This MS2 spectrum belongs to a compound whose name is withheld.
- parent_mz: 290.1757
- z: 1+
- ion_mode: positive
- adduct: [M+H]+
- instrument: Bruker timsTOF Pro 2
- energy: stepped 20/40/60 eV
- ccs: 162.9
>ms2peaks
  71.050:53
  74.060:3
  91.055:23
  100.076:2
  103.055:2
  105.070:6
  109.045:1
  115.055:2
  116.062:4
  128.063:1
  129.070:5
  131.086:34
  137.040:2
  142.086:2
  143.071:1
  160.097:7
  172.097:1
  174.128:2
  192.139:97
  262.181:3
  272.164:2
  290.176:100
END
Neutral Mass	289.1678
Precursor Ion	C17H24NO3+
Fragments	192.139 C12H18NO+; 160.097 C7H14NO3+; 131.086 C10H11+; 129.070 C10H9+; 116.062 C9H8+; 105.070 C8H9+; 91.055 C7H7+; 71.050 C4H7O+
Diagnostic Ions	100.076 = methylene-morpholinium; 91.055 = benzyl/tropylium
Formula	C17H23NO3
Rdbe	7
Groups	amide, benzene ring, morpholine
Smiles	C1CCOC1C(=O)N1CCOC(CCc2ccccc2)C1
